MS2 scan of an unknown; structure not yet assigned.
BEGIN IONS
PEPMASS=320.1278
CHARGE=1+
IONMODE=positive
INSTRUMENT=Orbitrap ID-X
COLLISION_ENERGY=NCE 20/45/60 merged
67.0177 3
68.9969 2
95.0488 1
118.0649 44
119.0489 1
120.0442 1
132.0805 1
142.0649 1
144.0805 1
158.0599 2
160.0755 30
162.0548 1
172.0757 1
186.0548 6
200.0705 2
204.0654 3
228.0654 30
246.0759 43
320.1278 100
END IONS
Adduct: [M+H]+
Neutral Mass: 319.1208
Precursor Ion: C20H18NO3+
Fragments: 228.0654 C13H10NO3+; 186.0548 C11H8NO2+; 160.0755 C10H10NO+
Formula: C20H17NO3
Rdbe: 13
Groups: ketone, benzene ring, pyridine
Smiles: CC(=O)c1c(O)cc(=O)n(-c2ccccc2)c1-c1ccc(C)cc1
